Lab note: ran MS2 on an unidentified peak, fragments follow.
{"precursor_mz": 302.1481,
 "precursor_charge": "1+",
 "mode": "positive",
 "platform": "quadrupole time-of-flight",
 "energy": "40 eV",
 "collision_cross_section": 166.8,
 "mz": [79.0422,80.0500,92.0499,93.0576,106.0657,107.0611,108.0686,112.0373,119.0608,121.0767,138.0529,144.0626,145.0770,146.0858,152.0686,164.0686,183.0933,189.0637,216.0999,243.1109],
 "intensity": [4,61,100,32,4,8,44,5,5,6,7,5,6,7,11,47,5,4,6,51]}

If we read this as [M+H]+, the neutral should be 302.1481 - 1.0073 = 301.1408 Da.
30 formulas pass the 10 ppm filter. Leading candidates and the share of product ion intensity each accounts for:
C9H16FN9O2 -0.9 ppm, 95%
C14H18F3N3O +2.1 ppm, 98%
C12H15N9O +2.9 ppm, 93%
C12H23N5S2 +4.4 ppm, 89%
C11H19N5O5 +7.3 ppm, 91%
Given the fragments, C14H18F3N3O is the most plausible formula (+2.1 ppm; RDBE 6).
Fragments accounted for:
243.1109 C12H14F3N2+, loss of C2H5NO
164.0686 C7H9F3N+, loss of C7H10N2O
152.0686 C6H9F3N+, loss of C8H10N2O
108.0686 C6H8N2+, loss of C8H11F3NO
93.0576 C6H7N+, loss of C8H12F3N2O
92.0499 C6H6N+, loss of C8H13F3N2O
80.0500 C5H6N+, loss of C9H13F3N2O
Structural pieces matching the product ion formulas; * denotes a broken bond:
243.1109 *C1CCC(C(F)(F)F)N(Cc2ccncc2)C1
164.0686 *CN1CC(*)CCC1C(F)(F)F
152.0686 *C1CCC(C(F)(F)F)N(*)C1
108.0686 *N(*)Cc1ccncc1
Answer: C14H18F3N3O, CC(=O)NC1CCC(C(F)(F)F)N(Cc2ccncc2)C1
Configuration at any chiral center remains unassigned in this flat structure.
